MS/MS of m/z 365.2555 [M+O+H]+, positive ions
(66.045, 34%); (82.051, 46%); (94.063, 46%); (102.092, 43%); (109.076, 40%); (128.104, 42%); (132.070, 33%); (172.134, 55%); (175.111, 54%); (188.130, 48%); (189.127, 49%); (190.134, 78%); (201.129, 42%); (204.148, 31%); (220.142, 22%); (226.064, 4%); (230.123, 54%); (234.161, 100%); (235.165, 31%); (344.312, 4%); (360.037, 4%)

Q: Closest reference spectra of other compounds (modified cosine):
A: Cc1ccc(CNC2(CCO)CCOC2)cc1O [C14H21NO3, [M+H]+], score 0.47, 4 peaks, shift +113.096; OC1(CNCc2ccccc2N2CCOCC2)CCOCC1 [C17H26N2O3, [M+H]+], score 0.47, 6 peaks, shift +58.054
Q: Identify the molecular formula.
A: C19H32N4O2
Q: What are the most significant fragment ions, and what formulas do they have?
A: 234.161 C13H20N3O+, 190.134 C11H16N3+, 172.134 C9H18NO2+
Q: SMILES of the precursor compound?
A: Cc1ccncc1N1CCN(CC(O)CN2CC(C)OC(C)C2)CC1
Q: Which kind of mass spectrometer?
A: Bruker timsTOF Pro 2
Q: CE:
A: stepped 20/40/60 eV
Q: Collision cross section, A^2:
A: 192.9
